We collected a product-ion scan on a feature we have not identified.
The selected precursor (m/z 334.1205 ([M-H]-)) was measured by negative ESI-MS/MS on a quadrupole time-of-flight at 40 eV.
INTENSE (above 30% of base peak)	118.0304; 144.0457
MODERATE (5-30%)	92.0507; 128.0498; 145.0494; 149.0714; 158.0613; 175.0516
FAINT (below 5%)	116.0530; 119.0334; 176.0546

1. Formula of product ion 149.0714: C8H9N2O-
2. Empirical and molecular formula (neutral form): C19H17N3O3
3. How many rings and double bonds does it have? 13
4. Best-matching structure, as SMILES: CNC(=O)c1cccc(NC(=O)Cn2ccc3ccccc3c2=O)c1
